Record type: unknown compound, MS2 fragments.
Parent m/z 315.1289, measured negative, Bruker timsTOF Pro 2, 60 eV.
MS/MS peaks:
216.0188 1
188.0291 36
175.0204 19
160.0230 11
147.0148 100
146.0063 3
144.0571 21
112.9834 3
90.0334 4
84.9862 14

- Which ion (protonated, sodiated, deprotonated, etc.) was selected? [M-H]-
- What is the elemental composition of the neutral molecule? C16H20N4OS
- Groups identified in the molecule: amide, thioether, benzene ring, piperidine
- Enter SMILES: CC1CCCN(C(=O)CSc2nnc(-c3ccccc3)[nH]2)C1
